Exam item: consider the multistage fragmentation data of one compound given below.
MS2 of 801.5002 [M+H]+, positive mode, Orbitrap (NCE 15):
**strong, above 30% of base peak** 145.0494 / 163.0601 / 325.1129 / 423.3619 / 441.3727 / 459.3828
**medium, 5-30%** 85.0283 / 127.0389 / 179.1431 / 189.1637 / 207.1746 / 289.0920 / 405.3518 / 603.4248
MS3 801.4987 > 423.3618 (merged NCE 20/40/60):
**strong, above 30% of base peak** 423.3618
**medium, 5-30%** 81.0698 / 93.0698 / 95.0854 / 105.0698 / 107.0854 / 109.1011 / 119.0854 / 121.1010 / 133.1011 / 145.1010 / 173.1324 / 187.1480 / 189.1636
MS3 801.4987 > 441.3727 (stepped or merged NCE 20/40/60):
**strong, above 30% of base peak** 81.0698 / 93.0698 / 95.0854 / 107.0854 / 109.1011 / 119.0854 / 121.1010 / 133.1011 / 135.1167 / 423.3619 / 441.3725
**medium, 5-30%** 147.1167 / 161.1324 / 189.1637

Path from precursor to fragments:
C42H73O14+ -(C12H26O13)-> C30H47O+
C42H73O14+ -(C12H24O12)-> C30H49O2+
Q: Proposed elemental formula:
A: C42H72O14
Q: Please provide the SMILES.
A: CC(CCC(OC1OC(CO)C(O)C(O)C1OC1OC(CO)C(O)C(O)C1O)C(C)(C)O)C1CCC2(C)C3CC=C4C(CCC(O)C4(C)C)C3(C)C(O)CC12C
Q: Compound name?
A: Mogroside II-A
